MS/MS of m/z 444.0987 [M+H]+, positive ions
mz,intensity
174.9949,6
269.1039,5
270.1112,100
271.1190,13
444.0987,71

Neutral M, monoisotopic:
443.0916
Molecular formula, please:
C21H19Cl2N5O2
Which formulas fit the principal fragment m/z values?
271.1190 C14H15N4O2+; 269.1039 C14H13N4O2+
Determine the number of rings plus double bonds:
14
Which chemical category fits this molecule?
Indazoles
Moieties:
alcohol, benzene ring, pyridine, pyrazole, aryl chloride
Can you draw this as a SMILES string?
CC(Oc1ccc2[nH]nc(C=Cc3cnn(CCO)c3)c2c1)c1c(Cl)cncc1Cl
MS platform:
Orbitrap ID-X
Energy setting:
NCE 20
